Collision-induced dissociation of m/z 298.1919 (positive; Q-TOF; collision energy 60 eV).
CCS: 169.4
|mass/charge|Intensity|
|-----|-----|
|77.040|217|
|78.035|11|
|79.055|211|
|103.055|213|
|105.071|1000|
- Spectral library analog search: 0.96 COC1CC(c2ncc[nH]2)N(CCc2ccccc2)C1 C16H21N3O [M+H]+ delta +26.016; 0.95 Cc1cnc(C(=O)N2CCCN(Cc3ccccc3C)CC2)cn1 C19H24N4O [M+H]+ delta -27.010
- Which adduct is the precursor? [M+H]+
- What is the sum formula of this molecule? C18H23N3O
- MS2 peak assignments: 105.071 C8H9+; 103.055 C8H7+; 79.055 C6H7+; 77.040 C6H5+
- List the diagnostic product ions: 77.040 = phenyl
- Inferred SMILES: CN(CCc1ccccc1)CC(=O)NCCc1ccccn1
- Identified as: 2-[methyl(2-phenylethyl)amino]-N-[2-(pyridin-2-yl)ethyl]acetamide
